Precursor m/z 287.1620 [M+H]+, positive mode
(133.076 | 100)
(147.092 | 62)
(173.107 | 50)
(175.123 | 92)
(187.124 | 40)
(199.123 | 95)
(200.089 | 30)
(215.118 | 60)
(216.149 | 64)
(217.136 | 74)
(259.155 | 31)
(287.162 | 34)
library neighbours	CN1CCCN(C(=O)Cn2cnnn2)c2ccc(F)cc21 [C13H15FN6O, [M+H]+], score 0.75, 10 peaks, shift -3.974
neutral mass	286.1542
formula	C14H18N6O
fragments	215.118 C13H15N2O+, 199.123 C13H15N2+, 187.124 C12H15N2+, 175.123 C11H15N2+, 173.107 C11H13N2+, 147.092 C9H11N2+, 133.076 C8H9N2+
smiles	CC1CCN(C)c2ccccc2N1C(=O)Cn1cnnn1
instrument	Bruker timsTOF Pro 2
collision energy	20 eV
ccs	160.6
